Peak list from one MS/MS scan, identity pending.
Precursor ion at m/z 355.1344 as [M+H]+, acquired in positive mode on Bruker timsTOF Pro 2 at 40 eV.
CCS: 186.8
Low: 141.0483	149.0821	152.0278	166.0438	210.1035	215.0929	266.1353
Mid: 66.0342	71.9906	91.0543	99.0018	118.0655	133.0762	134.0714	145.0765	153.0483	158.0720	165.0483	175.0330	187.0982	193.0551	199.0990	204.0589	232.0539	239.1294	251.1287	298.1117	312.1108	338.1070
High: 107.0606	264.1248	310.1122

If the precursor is [M+H]+, then M = 355.1344 - 1.0073 = 354.1271 Da.
Even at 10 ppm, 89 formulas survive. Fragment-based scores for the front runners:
C13H21ClF2N4O3 +0.3 ppm, 76%
C12H21F2N4O4P +0.8 ppm, 81%
C14H19FN6O2S -0.8 ppm, 75%
C17H18N6OS +2.4 ppm, 97%
C13H23FN2O6S +2.9 ppm, 74%
Fragment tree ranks C17H18N6OS first (+2.4 ppm, RDBE 12).
Interpretation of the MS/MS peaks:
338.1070 C17H16N5OS+, loss of ammonia (H3N)
310.1122 C16H16N5S+, loss of formamide (or NH3 + CO) (CH3NO)
298.1117 C15H16N5S+, loss of C2H3NO
204.0589 C10H10N3S+, loss of C7H9N3O
187.0982 C10H11N4+, loss of C7H8N2OS
175.0330 C9H7N2S+, loss of C8H12N4O
107.0606 C6H7N2+, loss of C11H12N4OS
Annotation: Cc1cccc(-c2nnc(Sc3cc(C)nc(C)n3)n2CC(N)=O)c1, C17H18N6OS
